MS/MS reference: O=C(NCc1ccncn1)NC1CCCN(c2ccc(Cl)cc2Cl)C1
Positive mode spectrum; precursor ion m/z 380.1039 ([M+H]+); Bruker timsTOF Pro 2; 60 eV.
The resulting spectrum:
30-100%: m/z 93.045 171.972 173.989
5-30%: m/z 83.062 136.050 151.020 185.985 212.004
CCS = 193.8
